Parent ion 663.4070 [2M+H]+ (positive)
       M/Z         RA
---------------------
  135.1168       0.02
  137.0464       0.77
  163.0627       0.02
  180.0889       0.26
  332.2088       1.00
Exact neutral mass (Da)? 331.2008. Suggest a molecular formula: C17H25N5O2. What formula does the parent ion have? C34H51N10O4+. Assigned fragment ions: 332.2088 C17H26N5O2+, 180.0889 C7H10N5O+, 137.0464 C5H5N4O+. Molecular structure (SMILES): CC(NC(=O)CCCC1CCCCC1)c1nnc2c(=O)[nH]ccn12. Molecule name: 4-cyclohexyl-N-(1-{8-oxo-7H,8H-[1,2,4]triazolo[4,3-a]pyrazin-3-yl}ethyl)butanamide. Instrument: Bruker timsTOF Pro 2. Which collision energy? 60 eV. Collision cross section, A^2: 259.4.
